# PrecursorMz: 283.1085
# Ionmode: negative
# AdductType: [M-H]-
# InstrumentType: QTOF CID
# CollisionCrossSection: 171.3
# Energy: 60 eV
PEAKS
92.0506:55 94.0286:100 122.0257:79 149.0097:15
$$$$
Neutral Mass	284.1161
Formula	C16H16N2O3
Fragments	122.0257 C6H4NO2-; 94.0286 C5H4NO-; 92.0506 C6H6N-
Smiles	O=C(CNc1ccccc1)Nc1cccc2c1OCCO2
